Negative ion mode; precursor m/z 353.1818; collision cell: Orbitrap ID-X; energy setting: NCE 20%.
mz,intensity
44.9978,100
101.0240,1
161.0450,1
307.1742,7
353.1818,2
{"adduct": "[M+HCOO]-", "formula": "C14H28O7", "precursor_ion": "C15H29O9-", "fragments": "44.9978 CHO2-", "class": "Lipids and lipid-like molecules > Fatty Acyls > Fatty acyl glycosides", "smiles": "C1(OCCC(O)CCC(C)C)OC(CO)C(O)C(O)C1O"}
